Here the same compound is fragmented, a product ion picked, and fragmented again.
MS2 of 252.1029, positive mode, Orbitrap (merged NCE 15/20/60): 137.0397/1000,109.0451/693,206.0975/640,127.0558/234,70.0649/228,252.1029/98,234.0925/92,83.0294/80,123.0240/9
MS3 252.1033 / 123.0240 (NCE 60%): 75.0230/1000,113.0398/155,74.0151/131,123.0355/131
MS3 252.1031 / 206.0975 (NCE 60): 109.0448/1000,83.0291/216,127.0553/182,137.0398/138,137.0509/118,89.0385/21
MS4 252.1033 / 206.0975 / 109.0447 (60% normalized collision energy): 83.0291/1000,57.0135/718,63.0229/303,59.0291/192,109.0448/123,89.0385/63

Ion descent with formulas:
C13H15FNO3+, minus C6H11NO2 gives C7H4FO+
C13H15FNO3+, minus CH2O2 gives C12H13FNO+, minus C5H7NO gives C7H6F+
- Fragmented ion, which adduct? [M+H]+
- What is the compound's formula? C13H14FNO3
- Annotated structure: O=C(O)C1(NC(=O)c2cc(C)cc(F)c2)CCC1
